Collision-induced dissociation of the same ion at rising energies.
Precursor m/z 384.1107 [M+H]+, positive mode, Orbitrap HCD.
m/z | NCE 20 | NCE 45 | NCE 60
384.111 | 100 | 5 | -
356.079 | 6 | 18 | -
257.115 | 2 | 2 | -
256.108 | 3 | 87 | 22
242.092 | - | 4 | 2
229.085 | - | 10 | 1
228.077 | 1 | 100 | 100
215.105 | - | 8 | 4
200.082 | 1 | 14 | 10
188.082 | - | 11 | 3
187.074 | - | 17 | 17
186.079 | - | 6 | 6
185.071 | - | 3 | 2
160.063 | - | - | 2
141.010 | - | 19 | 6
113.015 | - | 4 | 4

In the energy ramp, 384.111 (C20H19ClN3O3+) starts as the base peak and 228.077 (C12H10N3O2+) ends as it.
- Top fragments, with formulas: 356.079 C18H15ClN3O3+, 256.108 C14H14N3O2+, 228.077 C12H10N3O2+, 200.082 C11H10N3O+, 188.082 C10H10N3O+, 187.074 C10H9N3O+, 141.010 C7H6ClO+
- Formula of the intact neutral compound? C20H18ClN3O3
- Enter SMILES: CCOc1ccc(-c2cccc(NC(=O)COc3ccc(Cl)cc3)c2)nn1
